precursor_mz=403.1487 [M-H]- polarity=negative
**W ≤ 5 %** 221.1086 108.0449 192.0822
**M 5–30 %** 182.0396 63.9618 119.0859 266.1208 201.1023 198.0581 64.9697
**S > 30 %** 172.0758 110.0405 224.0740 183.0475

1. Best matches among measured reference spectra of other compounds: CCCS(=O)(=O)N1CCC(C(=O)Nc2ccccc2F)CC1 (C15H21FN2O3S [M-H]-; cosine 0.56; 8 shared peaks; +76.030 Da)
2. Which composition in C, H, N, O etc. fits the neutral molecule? C21H25FN2O3S
3. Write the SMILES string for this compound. Cc1cc(C)c(S(=O)(=O)N2CCCC(C(=O)Nc3ccccc3F)C2)c(C)c1
4. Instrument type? Orbitrap ID-X
5. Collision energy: NCE 45%
